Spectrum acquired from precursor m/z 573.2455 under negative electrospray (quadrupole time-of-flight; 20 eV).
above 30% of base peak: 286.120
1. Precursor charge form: [2M-H]-
2. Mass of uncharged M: 287.1270
3. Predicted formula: C15H17N3O3
4. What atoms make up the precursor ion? C30H33N6O6-
5. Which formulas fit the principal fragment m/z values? 286.120 C15H16N3O3-
